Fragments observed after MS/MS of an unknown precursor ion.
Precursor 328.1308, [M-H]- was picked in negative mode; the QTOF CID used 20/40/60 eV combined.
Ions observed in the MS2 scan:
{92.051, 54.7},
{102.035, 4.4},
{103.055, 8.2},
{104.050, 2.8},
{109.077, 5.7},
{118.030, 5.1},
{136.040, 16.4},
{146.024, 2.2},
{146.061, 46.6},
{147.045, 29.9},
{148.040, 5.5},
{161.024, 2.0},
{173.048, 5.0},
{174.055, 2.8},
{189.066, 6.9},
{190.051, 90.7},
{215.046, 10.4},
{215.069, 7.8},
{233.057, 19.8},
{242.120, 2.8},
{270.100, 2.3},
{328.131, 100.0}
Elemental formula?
C17H19N3O4
Proposed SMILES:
C1(c2noc(CCC(=O)Nc3ccc(C(=O)O)cc3)n2)CCCC1
